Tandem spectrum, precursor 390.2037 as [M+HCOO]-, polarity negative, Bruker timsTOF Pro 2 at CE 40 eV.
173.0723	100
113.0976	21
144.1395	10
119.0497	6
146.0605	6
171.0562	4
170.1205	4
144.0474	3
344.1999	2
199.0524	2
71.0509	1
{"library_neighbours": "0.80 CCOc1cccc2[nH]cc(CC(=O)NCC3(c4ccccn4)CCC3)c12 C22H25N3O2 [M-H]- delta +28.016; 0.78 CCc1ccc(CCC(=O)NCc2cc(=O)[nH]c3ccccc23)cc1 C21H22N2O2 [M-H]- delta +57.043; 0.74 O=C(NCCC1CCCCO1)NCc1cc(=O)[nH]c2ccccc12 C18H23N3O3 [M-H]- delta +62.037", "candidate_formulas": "C19H27N3O3 (+0.7 ppm), C12H27N9OS (-1.2 ppm), C15H31N5S2 (+9.9 ppm); 27 CHNOPSFCl formulas within 10 ppm", "formula": "C19H27N3O3", "smiles": "CC(C)C(O)C(C)(C)CNC(=O)NCc1coc(-c2ccccc2)n1"}
